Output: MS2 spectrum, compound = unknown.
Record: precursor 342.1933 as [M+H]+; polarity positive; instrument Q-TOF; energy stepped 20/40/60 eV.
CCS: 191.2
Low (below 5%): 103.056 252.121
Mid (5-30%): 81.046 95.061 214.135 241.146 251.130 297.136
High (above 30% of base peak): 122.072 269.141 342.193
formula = C18H23N5O2
smiles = CNc1nc(C)cc(C(=O)NC(Cc2ccccc2)C(=O)N(C)C)n1
name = N,N-dimethyl-2-{[6-methyl-2-(methylamino)pyrimidin-4-yl]formamido}-3-phenylpropanamide
